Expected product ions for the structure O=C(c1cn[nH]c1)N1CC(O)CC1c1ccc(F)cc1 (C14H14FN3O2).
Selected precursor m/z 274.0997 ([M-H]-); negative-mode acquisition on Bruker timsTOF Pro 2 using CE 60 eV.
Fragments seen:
strong (>30%): 67.031 92.026 94.019 95.026 134.039 160.058
medium (5-30%): 65.999 66.022 78.035 80.039 94.997 101.040 106.043 113.040 121.045 122.034 134.044 178.068
weak (<5%): 152.044 158.059
Collision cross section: 167.2
